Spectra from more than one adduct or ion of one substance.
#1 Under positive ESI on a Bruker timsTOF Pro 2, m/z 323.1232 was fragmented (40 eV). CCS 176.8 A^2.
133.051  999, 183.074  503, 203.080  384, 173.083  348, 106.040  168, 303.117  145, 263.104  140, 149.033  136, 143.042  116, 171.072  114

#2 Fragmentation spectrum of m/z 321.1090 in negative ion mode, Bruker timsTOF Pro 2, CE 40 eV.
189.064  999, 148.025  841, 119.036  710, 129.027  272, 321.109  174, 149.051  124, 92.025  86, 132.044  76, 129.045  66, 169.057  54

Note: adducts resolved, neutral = 322.1159 from 323.1232 as [M+H]+; 322.1163 from 321.1090 as [M-H]-.
What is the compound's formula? C14H13F3N6. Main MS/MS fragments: from the [M+H]+ precursor, 203.080 C9H10F3N2+, 183.074 C9H9F2N2+, 173.083 C9H9N4+, 133.051 C6H5N4+, 106.040 C5H4N3+. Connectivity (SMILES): N#Cc1cnc(NCC2CCc3nc(C(F)(F)F)cn3C2)cn1.
